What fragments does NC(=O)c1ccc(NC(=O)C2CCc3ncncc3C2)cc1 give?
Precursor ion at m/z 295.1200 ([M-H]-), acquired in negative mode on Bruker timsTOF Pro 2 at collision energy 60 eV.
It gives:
m/z: 92.0512 | I: 100 = C6H6N-
m/z: 117.0455 | I: 65 = C7H5N2-
m/z: 131.0601 | I: 2 = C8H7N2-
m/z: 135.0560 | I: 22 = C7H7N2O-
Ion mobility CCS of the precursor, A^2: 174.2
